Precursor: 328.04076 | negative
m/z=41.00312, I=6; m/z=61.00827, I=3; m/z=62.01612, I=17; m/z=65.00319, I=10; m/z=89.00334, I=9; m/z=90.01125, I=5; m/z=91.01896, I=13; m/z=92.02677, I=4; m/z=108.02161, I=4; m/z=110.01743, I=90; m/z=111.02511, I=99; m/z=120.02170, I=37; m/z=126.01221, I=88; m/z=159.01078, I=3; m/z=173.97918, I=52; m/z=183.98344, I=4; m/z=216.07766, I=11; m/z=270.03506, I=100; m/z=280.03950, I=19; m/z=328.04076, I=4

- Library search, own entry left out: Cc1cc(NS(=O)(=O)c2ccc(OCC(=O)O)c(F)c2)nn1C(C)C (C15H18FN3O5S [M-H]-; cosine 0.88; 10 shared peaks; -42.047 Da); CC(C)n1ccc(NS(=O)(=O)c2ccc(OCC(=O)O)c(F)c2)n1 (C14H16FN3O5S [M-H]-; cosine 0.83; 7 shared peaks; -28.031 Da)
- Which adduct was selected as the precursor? [M-H]-
- Monoisotopic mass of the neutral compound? 329.0482
- Candidate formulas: C10H14F3N3O2S2 (+0.3 ppm), C12H12FN3O5S (-0.4 ppm), C13H8FN7OS (-4.5 ppm), C11H11N3O9 (-4.5 ppm); 45 CHNOPSFCl formulas within 5 ppm
- What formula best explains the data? C12H12FN3O5S
- What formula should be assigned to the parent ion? C12H11FN3O5S-
- Exercise: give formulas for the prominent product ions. 280.03950 C11H10N3O4S-; 270.03506 C10H9FN3O3S-; 173.97918 C6H3FO3S-; 111.02511 C6H4FO-; 110.01743 C6H3FO-; 91.01896 C6H3O-; 89.00334 C6HO-; 41.00312 C2HO-
- Moieties: carboxylic acid; sulfonamide; benzene ring; pyrazole; aryl fluoride
- Output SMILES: Cn1ccc(NS(=O)(=O)c2ccc(OCC(=O)O)c(F)c2)n1
- MS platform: Orbitrap ID-X, MSn scans merged into one pseudo-MS2
- CE: NCE 15/20/40/60 merged
